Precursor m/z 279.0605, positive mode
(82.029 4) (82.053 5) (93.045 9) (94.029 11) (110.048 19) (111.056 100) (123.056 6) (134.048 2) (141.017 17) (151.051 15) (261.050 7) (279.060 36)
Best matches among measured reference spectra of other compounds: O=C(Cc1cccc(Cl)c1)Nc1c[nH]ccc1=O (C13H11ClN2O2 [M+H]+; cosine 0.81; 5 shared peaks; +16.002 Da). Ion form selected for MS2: [M+H]+. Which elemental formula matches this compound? C13H11FN2O2S. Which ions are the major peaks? 141.017 C7H6FS+; 111.056 C5H7N2O+; 110.048 C5H6N2O+. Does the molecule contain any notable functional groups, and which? amide, thioether, benzene ring, pyridine, aryl fluoride. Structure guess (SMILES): O=C(CSc1ccc(F)cc1)Nc1ncccc1O. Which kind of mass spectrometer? Bruker timsTOF Pro 2. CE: stepped 20/40/60 eV. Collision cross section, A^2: 159.5.
